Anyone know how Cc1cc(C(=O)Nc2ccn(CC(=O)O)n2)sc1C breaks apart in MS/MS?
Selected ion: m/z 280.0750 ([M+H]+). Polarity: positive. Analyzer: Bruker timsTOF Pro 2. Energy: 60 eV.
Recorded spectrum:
|m/z|int|ion|
|:-:|:-:|:-:|
|65.0377|36||
|66.0337|36|C4H4N+|
|67.0539|423||
|70.9946|35||
|77.0383|264||
|79.0540|114||
|85.0106|42||
|94.0400|42|C4H4N3+|
|97.0107|108|C5H5S+|
|98.0186|62|C5H6S+|
|111.0268|120|C6H7S+|
|113.0418|122|C6H9S+|
|122.0061|59|C6H4NS+|
|122.0350|173|C5H4N3O+|
|139.0217|1000|C7H7OS+|
|141.0176|60||
Collision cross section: 165.5
